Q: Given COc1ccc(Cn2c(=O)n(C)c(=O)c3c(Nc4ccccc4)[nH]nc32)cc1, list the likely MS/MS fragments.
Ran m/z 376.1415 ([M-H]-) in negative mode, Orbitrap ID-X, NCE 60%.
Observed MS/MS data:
150.0300, 1000 | 255.0751, 430 | 254.0673, 122 | 226.0617, 119 | 225.0408, 80 | 122.0353, 60 | 41.9981, 50 | 169.0397, 36
